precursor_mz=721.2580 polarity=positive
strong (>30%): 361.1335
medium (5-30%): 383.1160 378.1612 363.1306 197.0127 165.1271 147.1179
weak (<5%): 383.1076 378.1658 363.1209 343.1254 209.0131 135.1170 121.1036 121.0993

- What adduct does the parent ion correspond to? [2M+H]+
- Which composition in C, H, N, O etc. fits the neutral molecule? C17H20N4O3S
- Product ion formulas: 197.0127 C6H5N4O2S+; 165.1271 C11H17O+; 147.1179 C11H15+
- Can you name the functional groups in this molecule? amide, thiazole
- Known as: 1-(oxan-4-yl)-2-[5-(1,3-thiazol-4-yl)-1,3,4-oxadiazole-2-carbonyl]-2-azaspiro[3.3]heptane
- Report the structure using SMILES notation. c1(C(=O)N2CC3(CCC3)C2C2CCOCC2)nnc(-c2cscn2)o1
- Which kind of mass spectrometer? Bruker timsTOF Pro 2
- Collision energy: 20 eV
- Collision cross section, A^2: 262.4
